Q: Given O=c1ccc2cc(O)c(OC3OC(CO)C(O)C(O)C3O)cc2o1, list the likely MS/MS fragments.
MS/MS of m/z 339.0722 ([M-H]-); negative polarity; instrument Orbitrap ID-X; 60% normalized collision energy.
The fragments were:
| m/e | Abundance | Annotation |
| :-: | :-: | :-: |
| 89.0390 | 30 |  |
| 105.0339 | 72 |  |
| 133.0288 | 191 | C8H5O2- |
| 149.0236 | 24 | C8H5O3- |
| 177.0183 | 999 | C9H5O4- |
